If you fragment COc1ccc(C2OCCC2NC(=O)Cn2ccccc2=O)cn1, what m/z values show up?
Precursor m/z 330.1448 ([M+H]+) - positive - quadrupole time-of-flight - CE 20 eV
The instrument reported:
108.0447 73
136.0396 999
178.0871 22
195.1135 166
312.1352 66
330.1456 431
